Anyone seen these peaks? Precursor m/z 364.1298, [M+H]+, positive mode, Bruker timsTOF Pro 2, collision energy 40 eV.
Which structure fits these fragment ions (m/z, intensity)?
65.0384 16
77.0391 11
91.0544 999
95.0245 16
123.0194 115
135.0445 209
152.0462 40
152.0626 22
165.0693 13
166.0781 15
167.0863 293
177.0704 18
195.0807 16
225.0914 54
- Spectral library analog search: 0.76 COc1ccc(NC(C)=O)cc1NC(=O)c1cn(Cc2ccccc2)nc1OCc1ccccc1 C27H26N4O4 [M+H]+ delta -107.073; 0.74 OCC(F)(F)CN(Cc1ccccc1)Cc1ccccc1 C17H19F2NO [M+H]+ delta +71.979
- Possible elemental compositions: C20H17N3O4 (+1.7 ppm), C12H18F5N3O4 (+2.1 ppm), C17H21ClF3NO2 (+3.4 ppm), C23H19ClFN (+9.7 ppm); 97 CHNOPSFCl formulas within 10 ppm
- Which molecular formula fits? C20H17N3O4
- Any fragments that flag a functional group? 135.0445 = methylenedioxybenzyl or methoxybenzoyl; 91.0544 = benzyl/tropylium
- In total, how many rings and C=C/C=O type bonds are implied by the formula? 14
- Functional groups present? amide; benzene ring
- Compound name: N-[(1,3-dioxaindan-5-yl)methyl]-1-benzyl-6-oxo-1,6-dihydropyridazine-3-carboxamide
- Which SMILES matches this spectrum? C(NC(=O)c1ccc(=O)n(Cc2ccccc2)n1)c1ccc2c(c1)OCO2
